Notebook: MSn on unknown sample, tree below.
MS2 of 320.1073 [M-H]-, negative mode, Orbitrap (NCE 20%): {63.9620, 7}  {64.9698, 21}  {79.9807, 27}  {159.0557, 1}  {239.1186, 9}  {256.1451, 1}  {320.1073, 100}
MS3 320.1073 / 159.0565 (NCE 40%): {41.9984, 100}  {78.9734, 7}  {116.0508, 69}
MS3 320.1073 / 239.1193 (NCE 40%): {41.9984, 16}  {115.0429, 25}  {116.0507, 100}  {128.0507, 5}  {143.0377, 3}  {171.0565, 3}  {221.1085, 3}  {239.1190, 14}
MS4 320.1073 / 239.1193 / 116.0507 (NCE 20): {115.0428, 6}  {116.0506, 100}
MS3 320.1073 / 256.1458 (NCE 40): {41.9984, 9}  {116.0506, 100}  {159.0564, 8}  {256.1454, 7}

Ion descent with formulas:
C15H18N3O3S-, minus C6H11NO2S gives C9H7N2O-
C15H18N3O3S-, minus H3NO2S gives C15H15N2O-, minus C7H9NO gives C8H6N-
formula: C15H19N3O3S
smiles: c1ccc2[nH]c(C(=O)N3CCCC(CS(N)(=O)=O)C3)cc2c1
